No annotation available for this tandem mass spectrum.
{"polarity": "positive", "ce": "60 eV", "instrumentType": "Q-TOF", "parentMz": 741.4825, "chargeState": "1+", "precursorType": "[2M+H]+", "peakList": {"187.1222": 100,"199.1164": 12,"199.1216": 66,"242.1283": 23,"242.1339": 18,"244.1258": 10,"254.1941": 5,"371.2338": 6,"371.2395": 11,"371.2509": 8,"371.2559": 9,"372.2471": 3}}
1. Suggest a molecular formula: C21H30N4O2
2. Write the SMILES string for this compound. CC(C)c1nn(-c2ccccc2)cc1CNC(=O)NCC1CCOC1(C)C
